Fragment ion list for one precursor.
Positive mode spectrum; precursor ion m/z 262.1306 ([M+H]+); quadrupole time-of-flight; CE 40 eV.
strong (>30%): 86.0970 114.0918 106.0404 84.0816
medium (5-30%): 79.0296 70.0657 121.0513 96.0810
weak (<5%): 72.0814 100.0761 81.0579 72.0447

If [M+H]+ is correct, the neutral compound is 262.1306 - 1.0073 = 261.1233 Da.
Within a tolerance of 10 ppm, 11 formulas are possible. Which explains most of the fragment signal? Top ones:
C12H15N5O2 +2.9 ppm, 100%
C10H20N3O3P -3.5 ppm, 86%
C7H16ClN9 +6.1 ppm, 83%
Fragment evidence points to C12H15N5O2; deviation +2.9 ppm, 8 rings plus double bonds.
Reading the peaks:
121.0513 C5H5N4+, loss of C7H11NO2
114.0918 C6H12NO+, loss of C6H4N4O
106.0404 C5H4N3+, loss of C7H12N2O2
86.0970 C5H12N+, loss of C7H4N4O2
84.0816 C5H10N+, loss of C7H6N4O2
79.0296 C4H3N2+, loss of C8H13N3O2
70.0657 C4H8N+, loss of C8H8N4O2
Q: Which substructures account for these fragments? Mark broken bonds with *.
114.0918 *C1CN(C)CC(C)O1
86.0970 *CN(C)CC(*)C
84.0816 *CN(C)CC(*)C
79.0296 *c1ccncn1
Spectrum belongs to (2R,6R)-2,4-dimethyl-6-[3-(pyrimidin-4-yl)-1,2,4-oxadiazol-5-yl]morpholine (C12H15N5O2); structure given as CC1CN(C)CC(c2nc(-c3ccncn3)no2)O1.
